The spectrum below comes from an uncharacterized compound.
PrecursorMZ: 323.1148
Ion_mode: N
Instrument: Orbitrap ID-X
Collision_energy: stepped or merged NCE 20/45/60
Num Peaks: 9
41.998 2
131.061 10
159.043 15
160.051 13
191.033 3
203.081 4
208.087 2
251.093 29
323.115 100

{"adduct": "[M-H]-", "formula": "C17H16N4O3", "smiles": "COCC(=O)Nc1ccc(-n2c(C)nc3ncccc3c2=O)cc1"}
